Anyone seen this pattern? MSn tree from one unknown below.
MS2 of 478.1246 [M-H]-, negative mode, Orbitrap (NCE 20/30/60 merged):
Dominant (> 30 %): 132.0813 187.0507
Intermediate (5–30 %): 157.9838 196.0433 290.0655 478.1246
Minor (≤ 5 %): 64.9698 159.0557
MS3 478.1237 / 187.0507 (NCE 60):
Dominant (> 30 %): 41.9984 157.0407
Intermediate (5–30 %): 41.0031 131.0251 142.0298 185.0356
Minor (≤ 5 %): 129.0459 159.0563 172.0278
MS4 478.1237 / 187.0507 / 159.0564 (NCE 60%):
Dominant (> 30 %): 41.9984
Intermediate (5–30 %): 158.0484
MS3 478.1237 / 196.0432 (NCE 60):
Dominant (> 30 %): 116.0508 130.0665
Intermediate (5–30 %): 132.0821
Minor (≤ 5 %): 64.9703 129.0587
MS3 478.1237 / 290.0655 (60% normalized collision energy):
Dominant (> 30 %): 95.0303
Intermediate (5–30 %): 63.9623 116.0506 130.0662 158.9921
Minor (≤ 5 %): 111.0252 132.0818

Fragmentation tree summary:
C25H21FN3O4S-, minus C15H14FNO2S gives C10H7N2O2-, minus CO gives C9H7N2O-
C25H21FN3O4S-, minus C16H11FN2O2 gives C9H10NO2S-
C25H21FN3O4S-, minus C10H8N2O2 gives C15H13FNO2S-
What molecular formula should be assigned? C25H22FN3O4S. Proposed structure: c1cccc2c1N(S(=O)(=O)c1ccc(F)c(C(=O)Nc3ccc4c(c3)CCC(=O)N4)c1)C(C)C2.
